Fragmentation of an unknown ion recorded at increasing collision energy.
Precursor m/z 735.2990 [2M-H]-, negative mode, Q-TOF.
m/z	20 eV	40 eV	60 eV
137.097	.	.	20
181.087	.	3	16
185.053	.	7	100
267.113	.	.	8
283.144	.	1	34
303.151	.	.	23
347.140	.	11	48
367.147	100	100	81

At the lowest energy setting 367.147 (C18H21F2N2O4-) is the base peak; at the highest, 185.053 (C8H7F2N2O-) is.
1. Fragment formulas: 367.147 C18H21F2N2O4-, 303.151 C17H20FN2O2-, 185.053 C8H7F2N2O-, 181.087 C10H13O3-, 137.097 C9H13O-
2. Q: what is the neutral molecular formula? C18H22F2N2O4
3. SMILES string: CC(=O)Nc1cc(NC(=O)CC2(CC(=O)O)CCCCC2)c(F)cc1F
